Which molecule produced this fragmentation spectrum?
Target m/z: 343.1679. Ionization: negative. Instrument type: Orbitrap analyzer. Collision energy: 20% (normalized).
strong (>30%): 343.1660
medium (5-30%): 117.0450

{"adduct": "[M-H]-", "formula": "C20H20N6", "groups": "aniline nitrogen, benzene ring, pyrazole, pyrimidine", "smiles": "c1(C)cc(C)ccc1Nc1nc(Nc2ccccc2)nc2c1cnn2C"}
